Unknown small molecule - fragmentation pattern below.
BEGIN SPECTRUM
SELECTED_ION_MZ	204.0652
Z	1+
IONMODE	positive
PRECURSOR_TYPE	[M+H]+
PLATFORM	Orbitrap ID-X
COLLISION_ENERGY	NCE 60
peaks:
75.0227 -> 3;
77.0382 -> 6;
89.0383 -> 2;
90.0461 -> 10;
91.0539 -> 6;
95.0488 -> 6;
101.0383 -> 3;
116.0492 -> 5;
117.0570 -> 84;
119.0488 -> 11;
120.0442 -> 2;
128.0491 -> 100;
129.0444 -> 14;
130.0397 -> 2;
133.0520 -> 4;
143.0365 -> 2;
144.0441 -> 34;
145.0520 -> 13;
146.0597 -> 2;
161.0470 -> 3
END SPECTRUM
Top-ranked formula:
C11H9NO3
Best-matching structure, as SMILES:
COc1cnc2ccccc2c1C(=O)O
Which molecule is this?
3-methoxyquinoline-4-carboxylic acid
